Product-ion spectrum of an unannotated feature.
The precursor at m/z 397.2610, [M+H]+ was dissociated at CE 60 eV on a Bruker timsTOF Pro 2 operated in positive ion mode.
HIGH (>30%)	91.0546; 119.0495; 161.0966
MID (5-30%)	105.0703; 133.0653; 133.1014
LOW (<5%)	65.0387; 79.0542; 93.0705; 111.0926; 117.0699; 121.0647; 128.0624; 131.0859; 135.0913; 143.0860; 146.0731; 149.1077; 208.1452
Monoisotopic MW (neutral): 396.2525. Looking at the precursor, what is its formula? C23H33N4O2+. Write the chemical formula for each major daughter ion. 161.0966 C11H13O+, 119.0495 C8H7O+, 91.0546 C7H7+. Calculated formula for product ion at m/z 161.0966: C11H13O+. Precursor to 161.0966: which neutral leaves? C12H20N4O. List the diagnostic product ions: 91.0546 = benzyl/tropylium. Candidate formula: C23H32N4O2. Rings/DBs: 10. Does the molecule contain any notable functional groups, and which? lactam; secondary amine; benzene ring; pyrazole. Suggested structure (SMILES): Cc1nn(C)c(C)c1C1C(CNCc2cccc3c2OC(C)(C)C3)CC(=O)N1C.
